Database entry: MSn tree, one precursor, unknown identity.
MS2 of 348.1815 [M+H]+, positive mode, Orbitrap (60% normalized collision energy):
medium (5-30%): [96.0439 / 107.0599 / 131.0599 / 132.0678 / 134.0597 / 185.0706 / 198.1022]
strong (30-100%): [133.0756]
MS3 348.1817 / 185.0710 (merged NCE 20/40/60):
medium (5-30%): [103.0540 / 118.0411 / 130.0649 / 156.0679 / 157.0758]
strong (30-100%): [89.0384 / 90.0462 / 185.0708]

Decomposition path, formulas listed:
C20H22N5O+, minus C9H13N3 gives C11H9N2O+
Formula	C20H21N5O
Smiles	CN(C(=O)c1ccc(Cn2ccnc2)cc1)C1CN(c2ccccn2)C1
